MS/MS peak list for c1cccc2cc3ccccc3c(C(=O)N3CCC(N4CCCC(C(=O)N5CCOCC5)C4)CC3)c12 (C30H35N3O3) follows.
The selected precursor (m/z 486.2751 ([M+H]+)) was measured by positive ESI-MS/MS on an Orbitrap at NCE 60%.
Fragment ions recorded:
Dominant [over 30%]: 205.0650 | Intermediate [5 to 30%]: 177.0700
